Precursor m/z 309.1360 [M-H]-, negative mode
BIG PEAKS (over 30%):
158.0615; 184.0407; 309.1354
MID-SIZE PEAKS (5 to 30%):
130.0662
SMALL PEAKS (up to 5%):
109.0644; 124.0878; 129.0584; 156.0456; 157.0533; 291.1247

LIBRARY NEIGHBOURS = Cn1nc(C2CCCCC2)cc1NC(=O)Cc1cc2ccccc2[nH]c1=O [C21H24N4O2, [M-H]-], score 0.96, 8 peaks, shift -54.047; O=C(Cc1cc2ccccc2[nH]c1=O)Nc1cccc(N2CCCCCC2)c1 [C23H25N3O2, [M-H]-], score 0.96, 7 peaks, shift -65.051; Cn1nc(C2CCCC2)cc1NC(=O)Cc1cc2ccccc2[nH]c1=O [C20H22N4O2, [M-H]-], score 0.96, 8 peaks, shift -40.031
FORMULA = C17H18N4O2
FRAGMENTS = 184.0407 C11H6NO2-; 158.0615 C10H8NO-; 156.0456 C10H6NO-; 130.0662 C9H8N-; 124.0878 C6H10N3-
SMILES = CCc1cc(NC(=O)Cc2cc3ccccc3[nH]c2=O)n(C)n1
NAME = N-(3-ethyl-1-methyl-1H-pyrazol-5-yl)-2-(2-oxo-1,2-dihydroquinolin-3-yl)acetamide
INSTRUMENT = Bruker timsTOF Pro 2
COLLISION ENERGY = stepped 20/40/60 eV
CCS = 178.2
